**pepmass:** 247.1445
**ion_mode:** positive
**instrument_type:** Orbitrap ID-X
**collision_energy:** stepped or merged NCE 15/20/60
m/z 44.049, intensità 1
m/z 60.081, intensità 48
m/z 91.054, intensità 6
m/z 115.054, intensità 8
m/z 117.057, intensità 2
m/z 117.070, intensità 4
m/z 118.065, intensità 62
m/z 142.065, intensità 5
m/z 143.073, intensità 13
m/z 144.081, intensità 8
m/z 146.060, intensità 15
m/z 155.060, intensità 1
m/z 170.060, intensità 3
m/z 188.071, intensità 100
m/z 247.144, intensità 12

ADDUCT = [M]+
FORMULA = C14H19N2O2+
NP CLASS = Alkaloids; Tryptophan alkaloids
SMILES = C[N+](C)(C)C(Cc1c[nH]c2ccccc12)C(=O)O
NAME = Hypaphorine
REPORTED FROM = Erythrina suberosa, Pisolithus tinctorius, Pisolithus arhizus, Erythrina verna and others
